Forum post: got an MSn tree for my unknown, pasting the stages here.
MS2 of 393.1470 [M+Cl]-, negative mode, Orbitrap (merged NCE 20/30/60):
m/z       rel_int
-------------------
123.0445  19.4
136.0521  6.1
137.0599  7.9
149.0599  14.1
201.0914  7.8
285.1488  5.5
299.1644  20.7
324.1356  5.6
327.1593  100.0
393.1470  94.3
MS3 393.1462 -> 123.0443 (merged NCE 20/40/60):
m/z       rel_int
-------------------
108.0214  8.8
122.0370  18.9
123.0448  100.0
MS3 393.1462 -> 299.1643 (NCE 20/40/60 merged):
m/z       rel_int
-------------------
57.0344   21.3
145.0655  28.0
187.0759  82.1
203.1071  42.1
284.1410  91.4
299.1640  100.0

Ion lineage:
C21H26ClO5- -(C14H19ClO3)-> C7H7O2-
C21H26ClO5- -(C2H3ClO2)-> C19H23O3-
formula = C21H26O5
class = Steroids and steroid derivatives / Hydroxysteroids
smiles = CC12C=CC(=O)C=C1CCC1C2C(=O)CC2(C)C1CCC2(O)C(=O)CO
name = prednisone
